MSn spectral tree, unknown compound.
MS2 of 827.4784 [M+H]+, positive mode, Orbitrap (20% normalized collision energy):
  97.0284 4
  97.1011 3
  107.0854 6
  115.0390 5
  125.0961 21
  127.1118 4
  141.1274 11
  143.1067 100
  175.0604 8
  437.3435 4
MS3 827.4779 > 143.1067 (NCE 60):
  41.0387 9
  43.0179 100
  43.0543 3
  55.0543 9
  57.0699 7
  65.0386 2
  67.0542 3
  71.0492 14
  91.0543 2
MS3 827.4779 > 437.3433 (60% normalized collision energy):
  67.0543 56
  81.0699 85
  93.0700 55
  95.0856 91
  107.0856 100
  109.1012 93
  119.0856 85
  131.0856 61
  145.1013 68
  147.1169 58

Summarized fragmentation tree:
C43H71O15+ -(C35H56O13)-> C8H15O2+
C43H71O15+ -(C13H26O13)-> C30H45O2+
Q: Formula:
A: C43H70O15
Q: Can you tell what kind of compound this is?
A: Steroidal glycosides
Q: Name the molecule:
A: Isoastragaloside II
Q: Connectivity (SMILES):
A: CC(=O)OC1C(O)COC(OC2CCC34CC35CCC3(C)C(C6(C)CCC(C(C)(C)O)O6)C(O)CC3(C)C5CC(OC3OC(CO)C(O)C(O)C3O)C4C2(C)C)C1O
Q: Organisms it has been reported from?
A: Astragalus mongholicus, Astragalus membranaceus, Astragalus sieversianus
